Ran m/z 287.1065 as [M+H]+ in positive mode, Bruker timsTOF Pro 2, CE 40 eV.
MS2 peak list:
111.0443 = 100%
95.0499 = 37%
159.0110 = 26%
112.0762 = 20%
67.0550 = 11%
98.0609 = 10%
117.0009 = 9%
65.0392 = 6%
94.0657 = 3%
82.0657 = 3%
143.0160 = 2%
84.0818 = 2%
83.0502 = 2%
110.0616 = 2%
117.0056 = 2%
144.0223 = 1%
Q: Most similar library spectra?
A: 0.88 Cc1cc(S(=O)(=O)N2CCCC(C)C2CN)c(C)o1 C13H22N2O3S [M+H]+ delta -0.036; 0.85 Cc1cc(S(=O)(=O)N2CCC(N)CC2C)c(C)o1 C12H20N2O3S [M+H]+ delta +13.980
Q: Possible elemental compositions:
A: C12H18N2O4S (+1.7 ppm), C13H14N6S (-2.9 ppm), C12H21ClF2OS (+7.9 ppm), C18H13F3 (+8.0 ppm), C12H15FN2O5 (+9.5 ppm); 41 CHNOPSFCl formulas within 10 ppm
Q: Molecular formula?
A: C12H18N2O4S
Q: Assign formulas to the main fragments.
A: 159.0110 C6H7O3S+, 112.0762 C6H10NO+, 95.0499 C6H7O+
Q: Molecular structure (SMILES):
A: Cc1cc(S(=O)(=O)NCC2(C)CCC(=O)N2)c(C)o1
